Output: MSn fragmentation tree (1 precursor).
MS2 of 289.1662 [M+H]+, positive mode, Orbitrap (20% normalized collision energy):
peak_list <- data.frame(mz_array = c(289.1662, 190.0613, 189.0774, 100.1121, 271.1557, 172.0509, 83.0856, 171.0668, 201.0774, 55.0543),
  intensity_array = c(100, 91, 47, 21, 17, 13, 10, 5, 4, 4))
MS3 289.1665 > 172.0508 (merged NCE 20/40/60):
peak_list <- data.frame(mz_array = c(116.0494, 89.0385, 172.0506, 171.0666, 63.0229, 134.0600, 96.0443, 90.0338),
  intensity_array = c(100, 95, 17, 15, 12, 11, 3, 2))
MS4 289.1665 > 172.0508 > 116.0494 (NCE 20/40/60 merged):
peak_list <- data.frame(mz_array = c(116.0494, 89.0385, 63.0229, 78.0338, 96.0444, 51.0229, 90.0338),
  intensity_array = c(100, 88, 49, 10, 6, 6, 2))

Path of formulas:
C15H21N4O2+ -(C6H15NO)-> C9H6N3O+ -(CN2O)-> C8H6N+
Q: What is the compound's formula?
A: C15H20N4O2
Q: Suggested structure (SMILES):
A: CCC(C)C(CO)NC(=O)c1cc(-c2ccccn2)n[nH]1
